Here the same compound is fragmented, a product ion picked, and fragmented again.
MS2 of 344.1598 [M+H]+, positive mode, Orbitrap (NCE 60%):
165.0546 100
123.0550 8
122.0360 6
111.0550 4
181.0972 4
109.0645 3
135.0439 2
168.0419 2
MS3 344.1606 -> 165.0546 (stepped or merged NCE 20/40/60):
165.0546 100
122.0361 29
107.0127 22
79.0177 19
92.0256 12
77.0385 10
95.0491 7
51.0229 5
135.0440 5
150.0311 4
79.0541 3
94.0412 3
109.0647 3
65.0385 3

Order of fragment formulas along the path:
C18H22N3O4+ -(C9H13N3O)-> C9H9O3+
Neutral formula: C18H21N3O4. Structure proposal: COc1ccc(C(=O)N2CC(Cn3nc(C)ccc3=O)C2)c(OC)c1.
